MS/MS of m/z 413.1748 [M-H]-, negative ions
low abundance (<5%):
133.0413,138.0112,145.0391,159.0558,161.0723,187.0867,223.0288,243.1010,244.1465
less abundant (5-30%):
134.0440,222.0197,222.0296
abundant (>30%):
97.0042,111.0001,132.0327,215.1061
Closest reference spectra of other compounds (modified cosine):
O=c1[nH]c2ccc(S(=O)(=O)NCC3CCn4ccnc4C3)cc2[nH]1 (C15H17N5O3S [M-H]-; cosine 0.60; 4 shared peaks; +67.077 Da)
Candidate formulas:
C22H27ClN4O2 (-0.4 ppm), C18H35ClO6S (-5.3 ppm), C17H27FN6O3S (-6.9 ppm), C18H33Cl2FN2O3 (-7.6 ppm), C11H27ClN10O5 (-8.1 ppm); 125 CHNOPSFCl formulas within 10 ppm
Deduce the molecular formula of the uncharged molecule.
C22H27ClN4O2
For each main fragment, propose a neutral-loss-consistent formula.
222.0197 C10H7ClN2O2-; 145.0391 C8H5N2O-; 111.0001 C6H4Cl-
Deduced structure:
CCN(CC(=O)NCc1ccc(Cl)cc1)C(=O)c1cccnc1N1CCCCC1
Library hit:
N-[(4-chlorophenyl)methyl]-2-{N-ethyl-1-[2-(piperidin-1-yl)pyridin-3-yl]formamido}acetamide
Instrument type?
Bruker timsTOF Pro 2
Which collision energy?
60 eV
CCS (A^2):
204.2
